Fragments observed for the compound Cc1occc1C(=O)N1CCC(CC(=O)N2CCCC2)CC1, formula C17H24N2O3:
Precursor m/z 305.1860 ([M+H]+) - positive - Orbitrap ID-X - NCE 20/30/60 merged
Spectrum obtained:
109.0283 100 C6H5O2+
305.1861 29 C17H25N2O3+
179.1544 28 C11H19N2+
223.1443 11 C12H19N2O2+
72.0806 4 C4H10N+
43.0177 3 C2H3O+
